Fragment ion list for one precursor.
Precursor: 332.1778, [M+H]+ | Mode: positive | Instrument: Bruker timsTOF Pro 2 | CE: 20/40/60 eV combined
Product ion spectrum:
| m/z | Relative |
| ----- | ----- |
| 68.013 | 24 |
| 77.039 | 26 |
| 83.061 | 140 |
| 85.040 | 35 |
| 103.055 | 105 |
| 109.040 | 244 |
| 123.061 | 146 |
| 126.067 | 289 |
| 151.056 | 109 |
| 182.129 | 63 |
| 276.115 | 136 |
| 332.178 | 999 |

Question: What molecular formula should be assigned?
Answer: C18H22FN3O2
Question: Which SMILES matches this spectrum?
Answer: Cc1c(C(=O)NC2c3cccc(F)c3OC2C)cnn1CC(C)C
